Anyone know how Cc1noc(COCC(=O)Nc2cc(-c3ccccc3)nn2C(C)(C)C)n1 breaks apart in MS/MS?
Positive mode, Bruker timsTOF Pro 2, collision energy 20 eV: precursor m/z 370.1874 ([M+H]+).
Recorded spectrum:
-----
314.1260 | 100 [C15H16N5O3+];
155.0463 | 8 [C6H7N2O3+];
127.0514 | 7 [C5H7N2O2+];
160.0879 | 3 [C9H10N3+]
-----
CCS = 192.1
